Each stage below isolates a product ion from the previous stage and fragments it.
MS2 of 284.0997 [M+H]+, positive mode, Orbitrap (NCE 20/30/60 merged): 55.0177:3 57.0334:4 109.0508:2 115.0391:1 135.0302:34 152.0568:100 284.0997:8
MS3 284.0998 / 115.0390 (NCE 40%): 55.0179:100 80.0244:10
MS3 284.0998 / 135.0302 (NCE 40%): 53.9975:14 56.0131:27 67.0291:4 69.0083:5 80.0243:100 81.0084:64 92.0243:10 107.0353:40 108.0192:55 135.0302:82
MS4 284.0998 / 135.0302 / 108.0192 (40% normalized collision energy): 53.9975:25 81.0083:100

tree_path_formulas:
C10H14N5O5+, minus C5H7N5O2 gives C5H7O3+
C10H14N5O5+, minus C5H11NO4 gives C5H3N4O+, minus CHN gives C4H2N3O+
Q: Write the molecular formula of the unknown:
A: C10H13N5O5
Q: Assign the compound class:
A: Purine nucleosides
Q: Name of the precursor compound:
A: isoguanosine
Q: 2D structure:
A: Nc1[nH]c(=O)nc2c1ncn2C1OC(CO)C(O)C1O
Q: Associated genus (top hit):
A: Croton
